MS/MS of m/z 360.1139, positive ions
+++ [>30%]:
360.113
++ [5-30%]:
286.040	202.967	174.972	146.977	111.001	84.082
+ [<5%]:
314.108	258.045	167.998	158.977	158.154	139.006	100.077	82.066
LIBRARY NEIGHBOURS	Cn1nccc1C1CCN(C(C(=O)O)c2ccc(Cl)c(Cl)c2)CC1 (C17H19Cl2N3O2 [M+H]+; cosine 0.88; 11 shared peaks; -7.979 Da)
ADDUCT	[M+H]+
NEUTRAL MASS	359.1055
FORMULA	C17H23Cl2NO3
FRAGMENTS	286.040 C13H14Cl2NO2+; 202.967 C8H5Cl2O2+; 174.972 C7H5Cl2O+; 146.977 C6H5Cl2+; 111.001 C6H4Cl+
DIAGNOSTIC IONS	84.082 = tetrahydropyridinium (piperidine type)
RDBE	6
SMILES	C(C(=O)O)(c1ccc(Cl)c(Cl)c1)N1CCC(OCC(C)C)CC1
INSTRUMENT	Bruker timsTOF Pro 2
COLLISION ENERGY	20/40/60 eV combined
CCS	188.5
